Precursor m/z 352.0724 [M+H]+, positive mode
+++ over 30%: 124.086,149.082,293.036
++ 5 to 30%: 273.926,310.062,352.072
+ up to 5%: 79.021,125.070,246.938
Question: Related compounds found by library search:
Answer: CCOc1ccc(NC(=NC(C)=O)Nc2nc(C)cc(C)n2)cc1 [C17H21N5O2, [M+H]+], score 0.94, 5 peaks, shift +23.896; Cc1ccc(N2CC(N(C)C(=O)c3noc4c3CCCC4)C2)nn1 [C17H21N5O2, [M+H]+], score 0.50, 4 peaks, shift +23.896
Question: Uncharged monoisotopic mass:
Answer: 351.0654
Question: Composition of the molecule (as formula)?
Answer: C15H15Cl2N5O
Question: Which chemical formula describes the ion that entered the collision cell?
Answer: C15H16Cl2N5O+
Question: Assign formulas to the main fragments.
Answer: 310.062 C13H14Cl2N5+; 293.036 C13H11Cl2N4+; 149.082 C7H9N4+; 124.086 C6H10N3+
Question: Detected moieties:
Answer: aniline nitrogen; guanidine; benzene ring; pyrimidine; aryl chloride
Question: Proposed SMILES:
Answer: CC(=O)N=C(Nc1nc(C)cc(C)n1)Nc1ccc(Cl)cc1Cl
Question: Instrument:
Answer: Orbitrap ID-X
Question: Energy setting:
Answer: NCE 30
